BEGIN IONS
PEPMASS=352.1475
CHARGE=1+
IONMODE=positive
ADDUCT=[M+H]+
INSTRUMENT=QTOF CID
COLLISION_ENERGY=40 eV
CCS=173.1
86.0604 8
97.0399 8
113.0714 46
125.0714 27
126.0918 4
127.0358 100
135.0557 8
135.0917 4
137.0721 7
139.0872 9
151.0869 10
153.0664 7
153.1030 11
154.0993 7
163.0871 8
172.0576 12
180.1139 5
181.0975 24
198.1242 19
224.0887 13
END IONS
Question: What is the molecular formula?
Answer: C17H19F2N3O3
Question: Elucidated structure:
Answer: c1(OC2COCC2NC(=O)Cc2cc(F)ccc2F)cnn(CC)c1
